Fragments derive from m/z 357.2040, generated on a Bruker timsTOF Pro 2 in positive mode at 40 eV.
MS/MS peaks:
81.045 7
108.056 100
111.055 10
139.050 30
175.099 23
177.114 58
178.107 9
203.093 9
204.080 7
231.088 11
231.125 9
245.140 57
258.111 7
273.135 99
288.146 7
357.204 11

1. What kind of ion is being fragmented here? [M+H]+
2. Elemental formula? C18H24N6O2
3. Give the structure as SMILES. N(C(=O)CCCc1nc(CCC)no1)c1ccc2nnc(C(C)C)n2c1
